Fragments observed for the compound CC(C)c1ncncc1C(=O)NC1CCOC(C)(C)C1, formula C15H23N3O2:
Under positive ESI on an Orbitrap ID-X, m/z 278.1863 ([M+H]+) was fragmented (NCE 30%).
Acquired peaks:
**Strong, over 30%** 149.0710
**Medium, 5 to 30%** 278.1865 / 222.1239 / 166.0976 / 130.1227 / 95.0855 / 74.0600 / 69.0698
**Weak, up to 5%** 151.0866 / 56.0495
